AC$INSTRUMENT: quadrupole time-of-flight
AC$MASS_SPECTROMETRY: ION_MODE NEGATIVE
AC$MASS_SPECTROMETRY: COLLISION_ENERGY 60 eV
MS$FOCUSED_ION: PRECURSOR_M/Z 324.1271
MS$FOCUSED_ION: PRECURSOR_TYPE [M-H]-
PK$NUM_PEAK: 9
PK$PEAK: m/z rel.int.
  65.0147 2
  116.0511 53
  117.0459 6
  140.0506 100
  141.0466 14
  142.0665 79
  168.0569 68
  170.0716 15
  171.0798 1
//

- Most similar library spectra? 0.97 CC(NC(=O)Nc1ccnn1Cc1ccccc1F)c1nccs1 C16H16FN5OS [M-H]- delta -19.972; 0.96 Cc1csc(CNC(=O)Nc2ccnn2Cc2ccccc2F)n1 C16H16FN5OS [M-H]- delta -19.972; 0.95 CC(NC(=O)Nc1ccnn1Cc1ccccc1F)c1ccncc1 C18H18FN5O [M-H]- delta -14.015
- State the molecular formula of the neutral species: C17H16FN5O
- Note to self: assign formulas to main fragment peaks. 170.0716 C10H8N3-; 168.0569 C10H6N3-; 142.0665 C10H8N-; 140.0506 C10H6N-; 117.0459 C7H5N2-
- List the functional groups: urea; benzene ring; pyridine; pyrazole; aryl fluoride
- Propose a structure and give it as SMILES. O=C(NCc1cccnc1)Nc1ccnn1Cc1ccccc1F
